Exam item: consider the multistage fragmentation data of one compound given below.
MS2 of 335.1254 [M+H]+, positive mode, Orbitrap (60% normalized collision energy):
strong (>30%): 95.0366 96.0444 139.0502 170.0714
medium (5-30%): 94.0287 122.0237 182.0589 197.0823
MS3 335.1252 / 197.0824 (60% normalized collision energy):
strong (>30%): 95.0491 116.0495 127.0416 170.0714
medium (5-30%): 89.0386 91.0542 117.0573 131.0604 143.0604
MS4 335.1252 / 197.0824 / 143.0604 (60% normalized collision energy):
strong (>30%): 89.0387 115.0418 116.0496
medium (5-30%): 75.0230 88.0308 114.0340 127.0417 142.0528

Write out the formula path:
C17H15N6O2+, minus C6H6N2O2 gives C11H9N4+, minus C2H2N2 gives C9H7N2+
formula	C17H14N6O2
smiles	c1(-c2ccccc2)nn(C)c2n[nH]c(NC(=O)c3cncc(O)c3)c12
